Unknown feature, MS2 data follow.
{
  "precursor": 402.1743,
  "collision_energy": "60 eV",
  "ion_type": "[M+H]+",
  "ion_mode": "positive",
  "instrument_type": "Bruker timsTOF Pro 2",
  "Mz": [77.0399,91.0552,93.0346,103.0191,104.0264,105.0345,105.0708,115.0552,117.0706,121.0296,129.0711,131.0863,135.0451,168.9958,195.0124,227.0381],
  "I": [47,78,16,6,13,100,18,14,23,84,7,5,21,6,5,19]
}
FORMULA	C22H27NO4S
SMILES	COCCS(=O)(=O)c1ccc(C(=O)N2CCCC(C)(c3ccccc3)C2)cc1
